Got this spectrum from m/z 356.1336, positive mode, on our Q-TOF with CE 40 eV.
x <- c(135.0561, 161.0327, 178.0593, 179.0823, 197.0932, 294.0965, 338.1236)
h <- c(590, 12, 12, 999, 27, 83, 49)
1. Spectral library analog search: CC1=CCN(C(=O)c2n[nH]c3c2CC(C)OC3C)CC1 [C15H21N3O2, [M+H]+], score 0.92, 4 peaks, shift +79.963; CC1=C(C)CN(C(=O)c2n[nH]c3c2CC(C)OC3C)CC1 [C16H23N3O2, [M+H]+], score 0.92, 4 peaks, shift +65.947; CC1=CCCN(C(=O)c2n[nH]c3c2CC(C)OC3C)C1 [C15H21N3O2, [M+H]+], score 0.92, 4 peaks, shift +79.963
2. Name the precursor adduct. [M+H]+
3. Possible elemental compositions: C12H26ClN5OS2 (-1.1 ppm), C15H16F3N5O2 (+2.0 ppm), C17H17N5O4 (-4.9 ppm); 74 CHNOPSFCl formulas within 10 ppm
4. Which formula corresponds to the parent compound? C15H16F3N5O2
5. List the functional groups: amide, pyrazole, pyrimidine, trifluoromethyl
6. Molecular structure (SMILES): CC1Cc2c(C(=O)NCc3nccc(C(F)(F)F)n3)n[nH]c2C(C)O1
